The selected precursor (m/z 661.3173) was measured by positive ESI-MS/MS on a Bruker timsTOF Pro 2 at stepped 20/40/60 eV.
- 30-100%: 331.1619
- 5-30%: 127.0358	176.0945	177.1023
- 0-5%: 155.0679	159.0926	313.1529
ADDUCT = [2M+H]+
FORMULA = C19H20F2N2O
SMILES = CCC(Nc1ccc2c(c1)CCCC(=O)N2)c1cc(F)ccc1F
